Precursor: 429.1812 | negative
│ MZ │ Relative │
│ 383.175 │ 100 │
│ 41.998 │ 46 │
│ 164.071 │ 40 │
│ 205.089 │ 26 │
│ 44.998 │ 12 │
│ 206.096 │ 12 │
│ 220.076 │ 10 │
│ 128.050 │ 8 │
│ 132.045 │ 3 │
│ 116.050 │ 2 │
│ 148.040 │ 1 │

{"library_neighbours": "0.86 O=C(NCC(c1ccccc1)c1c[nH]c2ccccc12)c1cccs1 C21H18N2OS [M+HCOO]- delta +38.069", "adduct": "[M+HCOO]-", "formula": "C25H24N2O2", "diagnostic_ions": "41.998 = cyanate", "smiles": "CCOc1ccc(C(=O)NCC(c2ccccc2)c2c[nH]c3ccccc23)cc1", "name": "4-ethoxy-N-[2-(1H-indol-3-yl)-2-phenylethyl]benzamide", "instrument": "Orbitrap ID-X, MSn scans merged into one pseudo-MS2", "collision_energy": "NCE 15/20/40/60 merged"}
